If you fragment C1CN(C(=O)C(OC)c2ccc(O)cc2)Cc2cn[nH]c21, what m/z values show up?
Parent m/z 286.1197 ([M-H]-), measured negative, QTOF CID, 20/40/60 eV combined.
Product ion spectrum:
m/z 77.0403 / 0.214, 93.0468 / 0.055, 105.0352 / 0.878, 118.0300 / 0.026, 118.0411 / 0.025, 120.0566 / 1.000, 133.0295 / 0.970, 226.0990 / 0.021, 254.0936 / 0.266.
